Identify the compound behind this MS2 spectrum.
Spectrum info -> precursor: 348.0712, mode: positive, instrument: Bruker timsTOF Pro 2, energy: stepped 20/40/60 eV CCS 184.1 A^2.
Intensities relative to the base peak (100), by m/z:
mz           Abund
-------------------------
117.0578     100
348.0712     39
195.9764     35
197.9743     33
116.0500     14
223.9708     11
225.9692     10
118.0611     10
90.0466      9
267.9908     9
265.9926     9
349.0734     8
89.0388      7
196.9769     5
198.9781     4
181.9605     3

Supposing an [M+H]+ ion, M works out to 348.0712 - 1.0073 = 347.0639 Da.
Elemental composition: C16H18BrN3O, +1.7 ppm, RDBE 9.
With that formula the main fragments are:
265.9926 C10H9BrN3O+, loss of C6H10
195.9764 C8H7BrN+, loss of C8H12N2O
181.9605 C7H5BrN+, loss of C9H14N2O
117.0578 C8H7N+, loss of C8H12BrN2O
116.0500 C8H6N+, loss of C8H13BrN2O
Output: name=3-bromo-5-[1-(3-cyclohexyl-1,2,4-oxadiazol-5-yl)cyclopropyl]pyridine; formula=C16H18BrN3O; smiles=Brc1cncc(C2(c3nc(C4CCCCC4)no3)CC2)c1
